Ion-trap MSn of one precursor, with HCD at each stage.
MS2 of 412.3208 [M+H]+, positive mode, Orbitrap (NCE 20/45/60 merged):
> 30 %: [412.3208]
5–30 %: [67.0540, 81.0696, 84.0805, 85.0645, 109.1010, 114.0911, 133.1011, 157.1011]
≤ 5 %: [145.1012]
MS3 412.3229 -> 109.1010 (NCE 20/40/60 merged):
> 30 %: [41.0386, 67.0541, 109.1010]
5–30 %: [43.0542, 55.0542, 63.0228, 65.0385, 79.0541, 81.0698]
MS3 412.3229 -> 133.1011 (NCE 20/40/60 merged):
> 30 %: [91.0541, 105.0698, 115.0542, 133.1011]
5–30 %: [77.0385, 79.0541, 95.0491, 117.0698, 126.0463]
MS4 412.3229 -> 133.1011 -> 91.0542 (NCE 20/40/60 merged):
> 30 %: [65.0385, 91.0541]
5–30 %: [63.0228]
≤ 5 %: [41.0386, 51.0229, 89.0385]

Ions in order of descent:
C27H42NO2+ -(C19H29NO2)-> C8H13+
C27H42NO2+ -(C17H29NO2)-> C10H13+ -(C3H6)-> C7H7+
Formula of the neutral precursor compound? C27H41NO2. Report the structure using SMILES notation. CC1=C2CC3C(CC=C4CC(O)CCC43C)C2CCC12OC1CC(C)CNC1C2C. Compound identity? Cyclopamine. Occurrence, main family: Melanthiaceae.
